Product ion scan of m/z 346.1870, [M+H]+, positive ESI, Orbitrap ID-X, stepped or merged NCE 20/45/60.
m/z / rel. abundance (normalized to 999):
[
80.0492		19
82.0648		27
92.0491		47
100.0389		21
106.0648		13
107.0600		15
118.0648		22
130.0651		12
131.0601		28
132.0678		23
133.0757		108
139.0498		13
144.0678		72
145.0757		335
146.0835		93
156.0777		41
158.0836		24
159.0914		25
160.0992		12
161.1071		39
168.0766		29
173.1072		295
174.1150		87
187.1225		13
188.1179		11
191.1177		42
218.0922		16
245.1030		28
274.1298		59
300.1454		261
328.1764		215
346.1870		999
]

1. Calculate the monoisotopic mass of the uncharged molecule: 345.1801
2. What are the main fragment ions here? 300.1454 C15H18N5O2+; 173.1072 C11H13N2+; 145.0757 C9H9N2+
3. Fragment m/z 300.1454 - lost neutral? C2H6O
4. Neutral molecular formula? C17H23N5O3
5. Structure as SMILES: COc1cc(OC)nc(NCc2ccnc(N3CCCC(O)C3)c2)n1
